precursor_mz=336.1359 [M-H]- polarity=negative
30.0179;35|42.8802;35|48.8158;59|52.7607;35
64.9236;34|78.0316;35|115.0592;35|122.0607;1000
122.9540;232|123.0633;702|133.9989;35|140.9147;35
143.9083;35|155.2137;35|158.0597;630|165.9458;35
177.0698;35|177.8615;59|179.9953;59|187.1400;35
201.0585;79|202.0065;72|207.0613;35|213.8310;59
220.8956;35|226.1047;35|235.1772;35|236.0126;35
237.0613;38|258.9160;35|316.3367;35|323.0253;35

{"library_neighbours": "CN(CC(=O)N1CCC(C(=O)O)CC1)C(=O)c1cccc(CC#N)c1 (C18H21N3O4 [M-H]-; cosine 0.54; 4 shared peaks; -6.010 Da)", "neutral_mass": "337.1426", "formula": "C19H19N3O3", "fragments": "158.0597 C10H8NO-, 122.0607 C7H8NO-", "smiles": "Cc1cc(C)c(CNC(=O)c2c(-c3ccccc3)noc2C)c(=O)[nH]1", "instrument": "Bruker timsTOF Pro 2", "collision_energy": "40 eV", "ccs": "261.6"}
